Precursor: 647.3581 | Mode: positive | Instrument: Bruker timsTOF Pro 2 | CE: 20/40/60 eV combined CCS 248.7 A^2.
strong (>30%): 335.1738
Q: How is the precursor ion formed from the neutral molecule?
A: [2M+Na]+
Q: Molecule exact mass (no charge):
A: 312.1838
Q: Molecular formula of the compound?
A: C19H24N2O2
Q: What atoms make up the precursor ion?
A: C38H48N4NaO4+
Q: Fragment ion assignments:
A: 335.1738 C19H24N2NaO2+
Q: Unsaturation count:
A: 9
